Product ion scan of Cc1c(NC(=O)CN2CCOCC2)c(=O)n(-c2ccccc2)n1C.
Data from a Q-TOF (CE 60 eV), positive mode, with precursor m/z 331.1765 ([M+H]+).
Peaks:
# m/e	norm. int.
70.065	133
72.081	67
100.076	1000
104.049	28
109.040	29
123.055	66
